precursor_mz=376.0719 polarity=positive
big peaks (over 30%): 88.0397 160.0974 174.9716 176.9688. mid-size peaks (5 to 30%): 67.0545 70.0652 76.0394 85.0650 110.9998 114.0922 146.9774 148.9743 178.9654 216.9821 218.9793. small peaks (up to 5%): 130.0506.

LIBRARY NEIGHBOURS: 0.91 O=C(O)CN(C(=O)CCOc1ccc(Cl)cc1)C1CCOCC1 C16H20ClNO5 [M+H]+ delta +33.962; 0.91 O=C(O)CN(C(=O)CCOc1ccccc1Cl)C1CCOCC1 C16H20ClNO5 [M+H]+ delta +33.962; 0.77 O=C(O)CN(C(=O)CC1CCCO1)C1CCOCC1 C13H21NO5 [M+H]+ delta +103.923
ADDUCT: [M+H]+
NEUTRAL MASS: 375.0640
CANDIDATE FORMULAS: C16H19Cl2NO5 (+1.6 ppm), C16H14N3O6P (+6.9 ppm), C8H15F5N3O6P (+7.4 ppm), C19H13N5S2 (+9.0 ppm); 150 CHNOPSFCl formulas within 10 ppm
FORMULA: C16H19Cl2NO5
SMILES: O=C(O)CN(C(=O)CCOc1ccc(Cl)cc1Cl)C1CCOCC1
NAME: 2-[3-(2,4-dichlorophenoxy)-N-(oxan-4-yl)propanamido]acetic acid
INSTRUMENT: Bruker timsTOF Pro 2
COLLISION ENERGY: 40 eV
CCS: 187.6
